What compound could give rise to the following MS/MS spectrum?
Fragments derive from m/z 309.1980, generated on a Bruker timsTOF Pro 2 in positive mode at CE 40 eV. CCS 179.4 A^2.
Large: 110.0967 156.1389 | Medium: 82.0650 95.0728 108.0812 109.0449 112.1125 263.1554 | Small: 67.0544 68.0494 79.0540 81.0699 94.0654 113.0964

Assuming [M+H]+, what neutral mass results? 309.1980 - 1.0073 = 308.1907 Da.
There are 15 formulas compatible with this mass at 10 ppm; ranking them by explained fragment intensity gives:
C17H25FN2O2 +2.3 ppm, 100%
C20H24N2O +6.0 ppm, 92%
C10H22F2N8O +7.3 ppm, 92%
Peak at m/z 109.0449: consistent with C7H6F+ from C17H25FN2O2, impossible for C20H24N2O.
Given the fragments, C17H25FN2O2 is the most plausible formula (+2.3 ppm; RDBE 6).
Proposed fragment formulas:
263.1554 C15H20FN2O+, loss of ethanol (C2H6O)
156.1389 C9H18NO+, loss of C8H8FNO
112.1125 C7H14N+, loss of C10H12FNO2
110.0967 C7H12N+, loss of C10H14FNO2
109.0449 C7H6F+, loss of C10H20N2O2; fluorobenzyl
Substructures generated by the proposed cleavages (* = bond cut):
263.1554 *CC1CCN(CC(=O)NCc2ccc(F)cc2)CC1
156.1389 *CN1CCC(COCC)CC1
112.1125 *CC1CCN(C*)CC1
110.0967 *CC1CCN(C*)CC1
The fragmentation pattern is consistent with CCOCC1CCN(CC(=O)NCc2ccc(F)cc2)CC1, formula C17H25FN2O2.
